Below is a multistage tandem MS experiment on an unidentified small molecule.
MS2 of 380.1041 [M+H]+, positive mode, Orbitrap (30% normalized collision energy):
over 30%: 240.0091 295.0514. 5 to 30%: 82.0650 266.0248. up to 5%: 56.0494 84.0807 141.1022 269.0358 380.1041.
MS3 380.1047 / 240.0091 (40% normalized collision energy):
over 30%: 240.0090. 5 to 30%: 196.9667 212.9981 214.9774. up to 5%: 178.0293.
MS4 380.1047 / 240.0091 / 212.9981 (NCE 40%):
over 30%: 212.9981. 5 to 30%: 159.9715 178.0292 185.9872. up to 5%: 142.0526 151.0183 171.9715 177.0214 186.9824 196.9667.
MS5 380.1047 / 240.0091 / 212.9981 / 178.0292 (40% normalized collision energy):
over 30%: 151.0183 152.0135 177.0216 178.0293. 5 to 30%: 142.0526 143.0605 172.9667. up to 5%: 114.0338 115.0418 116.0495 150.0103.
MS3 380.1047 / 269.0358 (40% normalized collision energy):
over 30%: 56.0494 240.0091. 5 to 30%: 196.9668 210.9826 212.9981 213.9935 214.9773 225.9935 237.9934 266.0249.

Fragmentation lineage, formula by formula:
C17H20Cl2N5O+, minus C7H12N2O gives C10H8Cl2N3+, minus CHN gives C9H7Cl2N2+, minus Cl gives C9H7ClN2+
C17H20Cl2N5O+, minus C6H9NO gives C11H11Cl2N4+
- Which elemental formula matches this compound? C17H19Cl2N5O
- Top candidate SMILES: O=C(CN1CCN(c2cnc3cc(Cl)c(Cl)cc3n2)CC1)NC1CC1
